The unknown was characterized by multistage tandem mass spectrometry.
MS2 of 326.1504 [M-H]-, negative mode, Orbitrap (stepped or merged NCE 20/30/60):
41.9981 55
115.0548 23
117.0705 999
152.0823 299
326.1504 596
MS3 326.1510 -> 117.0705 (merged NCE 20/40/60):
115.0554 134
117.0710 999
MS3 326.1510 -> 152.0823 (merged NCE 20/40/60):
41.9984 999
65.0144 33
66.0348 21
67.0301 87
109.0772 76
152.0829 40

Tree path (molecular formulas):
C18H20N3O3- -(C9H11N3O3)-> C9H9-
C18H20N3O3- -(C11H10O2)-> C7H10N3O-
Q: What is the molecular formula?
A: C18H21N3O3
Q: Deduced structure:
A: c1cc(C(=O)N2CC(C(=O)O)C(c3ccccc3)C2)nn1C(C)C
